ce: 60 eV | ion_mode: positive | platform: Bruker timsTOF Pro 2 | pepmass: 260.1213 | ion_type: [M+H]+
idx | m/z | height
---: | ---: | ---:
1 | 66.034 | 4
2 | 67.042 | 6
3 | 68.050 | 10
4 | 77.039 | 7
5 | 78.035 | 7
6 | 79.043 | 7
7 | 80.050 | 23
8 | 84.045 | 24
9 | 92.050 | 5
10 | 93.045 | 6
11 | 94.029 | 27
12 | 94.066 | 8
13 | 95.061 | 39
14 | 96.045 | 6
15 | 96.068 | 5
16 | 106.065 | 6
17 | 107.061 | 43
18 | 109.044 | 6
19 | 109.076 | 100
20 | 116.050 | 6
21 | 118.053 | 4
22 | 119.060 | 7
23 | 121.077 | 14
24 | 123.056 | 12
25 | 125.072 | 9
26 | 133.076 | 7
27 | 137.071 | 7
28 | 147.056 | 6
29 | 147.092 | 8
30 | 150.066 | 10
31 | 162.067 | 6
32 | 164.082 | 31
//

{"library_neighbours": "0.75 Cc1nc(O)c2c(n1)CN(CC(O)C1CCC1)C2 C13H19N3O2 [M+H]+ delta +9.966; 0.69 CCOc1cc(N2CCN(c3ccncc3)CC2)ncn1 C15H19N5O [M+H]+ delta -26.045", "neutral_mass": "259.1132", "candidate_formulas": "C12H19FNO2P (+1.1 ppm), C11H15F2N3O2 (+3.1 ppm), C9H20F2NO3P (-3.3 ppm), C16H18ClN (+4.8 ppm); 14 CHNOPSFCl formulas within 10 ppm", "formula": "C11H15F2N3O2", "fragments": "164.082 C8H10N3O+, 109.076 C6H9N2+, 94.029 C5H4NO+, 84.045 C4H6NO+, 80.050 C5H6N+", "smiles": "Cc1nc(O)c2c(n1)CN(CC(C)(O)C(F)F)C2"}
